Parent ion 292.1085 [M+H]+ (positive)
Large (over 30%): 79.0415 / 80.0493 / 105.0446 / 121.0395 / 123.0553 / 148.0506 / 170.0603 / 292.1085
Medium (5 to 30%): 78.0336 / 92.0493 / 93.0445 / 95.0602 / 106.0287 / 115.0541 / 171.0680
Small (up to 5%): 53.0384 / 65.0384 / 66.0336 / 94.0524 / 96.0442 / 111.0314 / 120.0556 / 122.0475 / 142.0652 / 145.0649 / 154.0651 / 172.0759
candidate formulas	C17H13N3O2 (+1.5 ppm), C6H16ClF2N7O2 (-3.4 ppm), C9H17N5O4S (+3.8 ppm), C16H18ClNO2 (-4.8 ppm); 17 CHNOPSFCl formulas within 5 ppm
formula	C17H13N3O2
fragments	170.0603 C11H8NO+; 148.0506 C7H6N3O+; 123.0553 C6H7N2O+; 121.0395 C6H5N2O+; 106.0287 C6H4NO+; 105.0446 C6H5N2+; 80.0493 C5H6N+; 79.0415 C5H5N+
groups	amide; phenol; benzene ring; pyridine
smiles	O=C(NN=Cc1c(O)ccc2ccccc12)c1ccncc1
instrument	Orbitrap ID-X
collision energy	NCE 20/30/60 merged
